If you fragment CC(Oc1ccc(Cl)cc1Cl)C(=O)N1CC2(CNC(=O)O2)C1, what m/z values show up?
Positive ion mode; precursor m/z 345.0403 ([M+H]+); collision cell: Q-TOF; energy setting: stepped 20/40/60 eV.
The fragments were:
over 30%: 184.085 345.041 155.082
5 to 30%: 188.987 129.066 85.053 100.040 183.077
